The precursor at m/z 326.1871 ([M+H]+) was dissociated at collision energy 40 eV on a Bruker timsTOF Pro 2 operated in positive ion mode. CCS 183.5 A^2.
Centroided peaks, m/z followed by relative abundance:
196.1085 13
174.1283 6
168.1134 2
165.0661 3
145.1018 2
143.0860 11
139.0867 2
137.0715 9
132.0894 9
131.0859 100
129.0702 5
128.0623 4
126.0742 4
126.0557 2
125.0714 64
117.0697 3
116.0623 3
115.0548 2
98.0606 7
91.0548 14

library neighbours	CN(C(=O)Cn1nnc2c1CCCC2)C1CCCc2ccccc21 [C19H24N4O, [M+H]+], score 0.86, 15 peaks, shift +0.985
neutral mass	325.1790
formula	C19H23N3O2
precursor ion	C19H24N3O2+
fragments	196.1085 C9H14N3O2+, 174.1283 C12H16N+, 143.0860 C11H11+, 137.0715 C7H9N2O+, 131.0859 C10H11+, 125.0714 C6H9N2O+, 98.0606 C5H8NO+, 91.0548 C7H7+
smiles	Cc1ncn(CC(=O)N(C)C2CCCc3ccccc32)c(=O)c1C
